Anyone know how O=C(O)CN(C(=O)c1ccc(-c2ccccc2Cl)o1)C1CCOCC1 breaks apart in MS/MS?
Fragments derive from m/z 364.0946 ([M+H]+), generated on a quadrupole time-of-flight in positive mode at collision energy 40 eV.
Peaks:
# +++, over 30%
149.016, 205.006
